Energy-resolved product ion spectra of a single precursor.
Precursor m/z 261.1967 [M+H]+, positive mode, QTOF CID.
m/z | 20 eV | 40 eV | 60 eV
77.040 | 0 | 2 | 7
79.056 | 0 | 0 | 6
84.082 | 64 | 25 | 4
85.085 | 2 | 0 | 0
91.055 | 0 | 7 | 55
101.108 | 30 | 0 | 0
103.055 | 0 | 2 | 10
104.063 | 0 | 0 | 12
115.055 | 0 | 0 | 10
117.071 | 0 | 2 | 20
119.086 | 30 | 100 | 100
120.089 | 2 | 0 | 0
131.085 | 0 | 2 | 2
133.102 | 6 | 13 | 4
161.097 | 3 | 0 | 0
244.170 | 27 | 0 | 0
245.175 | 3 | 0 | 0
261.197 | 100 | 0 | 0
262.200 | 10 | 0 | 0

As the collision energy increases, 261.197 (C16H25N2O+) gives way to 119.086 (C9H11+) as the dominant ion.
1. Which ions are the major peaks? 244.170 C16H22NO+, 133.102 C10H13+, 119.086 C9H11+, 117.071 C9H9+, 104.063 C8H8+, 101.108 C5H13N2+, 91.055 C7H7+, 84.082 C5H10N+
2. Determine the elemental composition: C16H24N2O
3. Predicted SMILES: Cc1ccc(CCC(=O)N2CCC(N)CC2)c(C)c1
